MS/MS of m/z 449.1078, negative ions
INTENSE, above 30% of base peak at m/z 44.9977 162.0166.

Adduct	[M+HCOO]-
Candidate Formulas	C19H15F3N4O3 (-0.1 ppm), C13H22F6O5S (+0.9 ppm), C12H15F3N10OS (-1.8 ppm); 99 CHNOPSFCl formulas within 5 ppm
Formula	C19H15F3N4O3
Smiles	O=C(Cn1cnc2ccccc2c1=O)N1CC(Oc2ccnc(C(F)(F)F)c2)C1
Instrument	Orbitrap ID-X
Collision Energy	NCE 60%
